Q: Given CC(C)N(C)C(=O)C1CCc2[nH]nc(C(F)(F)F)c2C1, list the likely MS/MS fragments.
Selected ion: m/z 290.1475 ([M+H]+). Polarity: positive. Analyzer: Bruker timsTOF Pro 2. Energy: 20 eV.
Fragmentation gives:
over 30% at m/z 290.1478 [C13H19F3N3O+], 270.1417 [C13H18F2N3O+].
5 to 30% at m/z 208.0885 [C10H11FN3O+], 169.0575 [C8H7F2N2+], 180.0934, 228.0948 [C10H12F2N3O+].
up to 5% at m/z 74.0964 [C4H12N+], 222.1406 [C12H17FN3+], 171.0726 [C8H9F2N2+], 248.0998, 160.0876, 72.0808 [C4H10N+].
CCS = 161.8
